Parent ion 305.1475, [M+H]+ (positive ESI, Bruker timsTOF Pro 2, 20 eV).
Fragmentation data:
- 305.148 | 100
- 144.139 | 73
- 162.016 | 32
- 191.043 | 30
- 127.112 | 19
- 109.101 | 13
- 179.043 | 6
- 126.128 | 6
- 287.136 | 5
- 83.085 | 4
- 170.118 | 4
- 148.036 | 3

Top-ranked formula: C14H19F3N2O2. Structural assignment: CCC1(CNC(=O)c2ccc(C(F)(F)F)[nH]2)CCOCC1.
